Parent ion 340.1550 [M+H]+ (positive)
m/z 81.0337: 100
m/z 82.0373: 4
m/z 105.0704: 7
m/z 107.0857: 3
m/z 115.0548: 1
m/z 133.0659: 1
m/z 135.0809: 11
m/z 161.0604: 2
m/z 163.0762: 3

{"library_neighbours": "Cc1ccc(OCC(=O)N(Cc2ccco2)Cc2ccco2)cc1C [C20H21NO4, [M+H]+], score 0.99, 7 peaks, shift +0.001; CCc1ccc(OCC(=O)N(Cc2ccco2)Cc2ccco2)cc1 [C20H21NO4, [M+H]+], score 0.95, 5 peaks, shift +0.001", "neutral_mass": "339.1471", "formula": "C20H21NO4", "fragments": "135.0809 C9H11O+; 105.0704 C8H9+; 81.0337 C5H5O+", "groups": "amide; benzene ring; furan", "name": "2-(2,3-dimethylphenoxy)-N,N-bis[(furan-2-yl)methyl]acetamide", "smiles": "c1ccc(C)c(C)c1OCC(=O)N(Cc1ccco1)Cc1ccco1", "instrument": "Bruker timsTOF Pro 2", "collision_energy": "40 eV", "ccs": "182.9"}
